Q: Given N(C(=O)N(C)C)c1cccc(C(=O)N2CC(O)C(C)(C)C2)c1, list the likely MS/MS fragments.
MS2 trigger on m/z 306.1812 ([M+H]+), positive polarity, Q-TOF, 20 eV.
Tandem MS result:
abundant, over 30% | 306.182 [C16H24N3O3+]; 261.124 [C14H17N2O3+]; 191.082 [C10H11N2O2+]
less abundant, 5 to 30% | 146.024 [C8H4NO2+]
low abundance, up to 5% | 98.097 [C6H12N+]
Collision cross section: 176.2
